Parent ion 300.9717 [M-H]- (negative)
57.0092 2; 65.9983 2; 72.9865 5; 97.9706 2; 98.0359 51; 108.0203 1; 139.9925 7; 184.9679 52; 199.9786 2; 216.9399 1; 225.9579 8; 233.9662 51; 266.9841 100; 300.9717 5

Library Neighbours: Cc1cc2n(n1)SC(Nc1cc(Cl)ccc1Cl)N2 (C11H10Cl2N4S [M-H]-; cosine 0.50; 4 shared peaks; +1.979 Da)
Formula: C10H8Cl2N4OS
Rdbe: 8
Smiles: c1(Cl)ccc(NC(=S)NNC(=O)CC#N)cc1Cl
Name: iKIX1
Instrument: Orbitrap ID-X
Collision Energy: NCE 20%
